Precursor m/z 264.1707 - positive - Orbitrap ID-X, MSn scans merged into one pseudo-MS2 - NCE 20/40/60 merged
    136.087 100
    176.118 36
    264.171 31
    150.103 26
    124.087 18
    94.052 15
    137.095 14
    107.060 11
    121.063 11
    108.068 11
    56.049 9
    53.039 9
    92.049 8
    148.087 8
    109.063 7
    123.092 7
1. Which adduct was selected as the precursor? [M+H]+
2. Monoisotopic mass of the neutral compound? 263.1634
3. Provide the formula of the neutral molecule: C14H21N3O2
4. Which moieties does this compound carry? carboxylic acid, piperidine, pyrimidine
5. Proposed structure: CCc1cc(N2CCCC(CCC(=O)O)C2)ncn1
